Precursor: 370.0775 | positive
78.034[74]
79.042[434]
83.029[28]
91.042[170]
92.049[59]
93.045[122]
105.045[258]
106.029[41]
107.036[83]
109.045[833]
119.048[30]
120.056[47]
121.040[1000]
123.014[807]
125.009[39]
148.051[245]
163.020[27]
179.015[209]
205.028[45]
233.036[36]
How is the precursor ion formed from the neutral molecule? [M+H]+. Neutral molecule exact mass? 369.0696. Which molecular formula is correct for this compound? C17H12FN5O2S. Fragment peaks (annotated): 148.051 C7H6N3O+; 109.045 C7H6F+; 78.034 C5H4N+. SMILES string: Fc1ccc(Cc2noc(CSc3nnc(-c4ccncc4)o3)n2)cc1. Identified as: 4-{5-[({3-[(4-fluorophenyl)methyl]-1,2,4-oxadiazol-5-yl}methyl)sulfanyl]-1,3,4-oxadiazol-2-yl}pyridine. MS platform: Bruker timsTOF Pro 2. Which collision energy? 40 eV. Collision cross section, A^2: 177.0.
